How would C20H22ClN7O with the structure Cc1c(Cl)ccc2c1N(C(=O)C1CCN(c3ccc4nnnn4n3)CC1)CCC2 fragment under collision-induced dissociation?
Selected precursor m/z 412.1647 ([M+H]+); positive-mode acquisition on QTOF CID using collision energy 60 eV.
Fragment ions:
80.0503 (23), 82.0659 (32), 93.0454 (9), 103.0547 (9), 118.0659 (11), 119.0612 (16), 120.0814 (100), 131.0606 (7), 132.0688 (36), 144.0816 (8), 145.0839 (19), 147.0957 (63), 154.0421 (12), 173.0850 (10), 180.0218 (71), 190.0437 (7), 192.0581 (9), 204.0576 (8), 207.0462 (8), 276.1159 (8)
